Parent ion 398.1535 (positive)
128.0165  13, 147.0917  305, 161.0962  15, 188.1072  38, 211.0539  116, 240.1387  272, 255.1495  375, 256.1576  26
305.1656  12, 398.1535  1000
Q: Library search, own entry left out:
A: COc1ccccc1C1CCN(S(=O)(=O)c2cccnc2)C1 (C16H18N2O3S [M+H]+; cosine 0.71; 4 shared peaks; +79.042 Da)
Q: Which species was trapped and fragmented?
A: [M+H]+
Q: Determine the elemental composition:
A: C21H23N3O3S
Q: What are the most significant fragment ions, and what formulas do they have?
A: 255.1495 C16H19N2O+, 240.1387 C16H18NO+, 211.0539 C9H11N2O2S+, 188.1072 C12H14NO+, 147.0917 C9H11N2+
Q: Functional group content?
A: sulfonamide, benzene ring, pyridine, pyrrolidine
Q: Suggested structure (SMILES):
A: CC(C)c1oc(C2CCCN2S(=O)(=O)c2ccccn2)nc1-c1ccccc1
Q: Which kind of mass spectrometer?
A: Orbitrap ID-X
Q: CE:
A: NCE 20%
